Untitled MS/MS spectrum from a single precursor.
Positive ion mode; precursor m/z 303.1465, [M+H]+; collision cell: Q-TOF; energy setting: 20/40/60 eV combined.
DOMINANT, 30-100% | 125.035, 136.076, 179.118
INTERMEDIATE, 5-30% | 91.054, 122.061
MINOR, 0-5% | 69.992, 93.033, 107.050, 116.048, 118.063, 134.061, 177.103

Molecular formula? C15H18N4O3. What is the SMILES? N(C(=O)N1CCN(c2cccc(O)c2)CC1)c1cc(C)on1.
